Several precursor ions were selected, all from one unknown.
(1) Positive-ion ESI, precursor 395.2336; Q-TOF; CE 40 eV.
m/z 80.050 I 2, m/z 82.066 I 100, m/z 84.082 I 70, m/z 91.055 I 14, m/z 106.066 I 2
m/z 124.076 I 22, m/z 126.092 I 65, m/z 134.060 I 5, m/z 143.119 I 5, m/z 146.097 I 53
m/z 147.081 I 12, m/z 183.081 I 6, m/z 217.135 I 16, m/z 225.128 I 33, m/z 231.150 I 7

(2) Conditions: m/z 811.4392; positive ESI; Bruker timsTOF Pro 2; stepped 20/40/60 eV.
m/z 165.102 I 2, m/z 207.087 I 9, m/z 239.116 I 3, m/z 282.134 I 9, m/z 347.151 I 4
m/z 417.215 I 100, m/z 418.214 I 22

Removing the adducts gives 394.2263 from 395.2336 as [M+H]+, 394.2250 from 811.4392 as [2M+Na]+.
FORMULA	C24H30N2O3
FRAGMENTS	from the [M+H]+ precursor, 225.128 C16H17O+, 146.097 C10H12N+, 126.092 C7H12NO+, 84.082 C5H10N+, 82.066 C5H8N+
SMILES	CC(C)c1cccc(OC(C(=O)NC2CCN(C(C)=O)CC2)c2ccccc2)c1
